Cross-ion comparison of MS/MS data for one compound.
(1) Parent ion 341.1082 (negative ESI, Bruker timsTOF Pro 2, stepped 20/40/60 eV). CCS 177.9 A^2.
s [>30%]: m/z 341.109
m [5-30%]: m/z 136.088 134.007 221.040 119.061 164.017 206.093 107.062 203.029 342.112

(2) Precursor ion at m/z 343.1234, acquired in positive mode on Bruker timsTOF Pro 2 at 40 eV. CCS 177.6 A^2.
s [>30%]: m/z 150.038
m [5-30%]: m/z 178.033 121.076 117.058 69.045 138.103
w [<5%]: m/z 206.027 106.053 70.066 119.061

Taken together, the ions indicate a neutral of 342.1155 from 341.1082 as [M-H]-; 342.1161 from 343.1234 as [M+H]+.
Question: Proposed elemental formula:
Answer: C17H18N4O2S
Question: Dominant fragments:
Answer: from the [M+H]+ precursor, 178.033 C9H8NOS+; 150.038 C8H8NS+; 121.076 C7H9N2+; 117.058 C8H7N+; 69.045 C3H5N2+
Question: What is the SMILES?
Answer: O=C1CSc2ccccc2N1CC(=O)N1CCCC1c1ncc[nH]1
Question: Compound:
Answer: 4-{2-[2-(1H-imidazol-2-yl)pyrrolidin-1-yl]-2-oxoethyl}-3,4-dihydro-2H-1,4-benzothiazin-3-one
